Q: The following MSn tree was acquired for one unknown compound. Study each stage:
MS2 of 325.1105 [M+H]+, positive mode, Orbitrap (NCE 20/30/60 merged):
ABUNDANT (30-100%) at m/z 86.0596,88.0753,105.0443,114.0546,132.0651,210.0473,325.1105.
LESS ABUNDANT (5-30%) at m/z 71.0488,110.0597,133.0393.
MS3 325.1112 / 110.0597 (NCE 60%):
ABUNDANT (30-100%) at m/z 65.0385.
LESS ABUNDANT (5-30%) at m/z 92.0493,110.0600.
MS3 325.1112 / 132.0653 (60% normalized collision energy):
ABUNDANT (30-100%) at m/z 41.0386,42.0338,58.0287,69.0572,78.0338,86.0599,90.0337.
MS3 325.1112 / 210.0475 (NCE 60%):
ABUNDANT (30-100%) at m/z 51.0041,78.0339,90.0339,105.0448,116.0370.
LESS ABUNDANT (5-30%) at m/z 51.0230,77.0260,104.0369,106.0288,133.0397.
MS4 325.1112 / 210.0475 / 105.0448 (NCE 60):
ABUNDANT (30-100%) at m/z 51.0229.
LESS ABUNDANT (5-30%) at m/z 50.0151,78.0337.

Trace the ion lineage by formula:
C14H15F2N4O3+, minus C5H9NO2 gives C9H6F2N3O+, minus C3HF2NO gives C6H5N2+
formula: C14H14F2N4O3
smiles: O=C(Nc1ccc(-c2noc(C(F)F)n2)cc1)N1CCCCO1
name: N-{4-[5-(difluoromethyl)-1,2,4-oxadiazol-3-yl]phenyl}-1,2-oxazinane-2-carboxamide
